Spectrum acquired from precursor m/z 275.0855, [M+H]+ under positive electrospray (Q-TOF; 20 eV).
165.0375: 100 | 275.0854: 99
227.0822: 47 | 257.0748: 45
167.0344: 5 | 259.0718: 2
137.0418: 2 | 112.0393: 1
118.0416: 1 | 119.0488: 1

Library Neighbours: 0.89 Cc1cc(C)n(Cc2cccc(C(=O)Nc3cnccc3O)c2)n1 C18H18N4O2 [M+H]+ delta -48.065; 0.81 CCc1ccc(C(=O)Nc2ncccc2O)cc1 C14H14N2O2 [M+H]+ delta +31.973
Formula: C14H14N2O2S
Fragments: 257.0748 C14H13N2OS+, 227.0822 C13H11N2O2+, 165.0375 C9H9OS+
Smiles: CSCc1cccc(C(=O)Nc2ncccc2O)c1
Name: N-(3-hydroxypyridin-2-yl)-3-[(methylsulfanyl)methyl]benzamide
